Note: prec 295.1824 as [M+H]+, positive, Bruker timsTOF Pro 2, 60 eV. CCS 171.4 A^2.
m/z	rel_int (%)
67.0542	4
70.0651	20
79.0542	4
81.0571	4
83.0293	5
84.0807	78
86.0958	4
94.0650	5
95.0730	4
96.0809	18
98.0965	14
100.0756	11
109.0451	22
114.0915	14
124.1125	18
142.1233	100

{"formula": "C16H23FN2O2", "smiles": "N1(C(C)C(=O)NCc2ccccc2F)CC(C)OC(C)C1"}
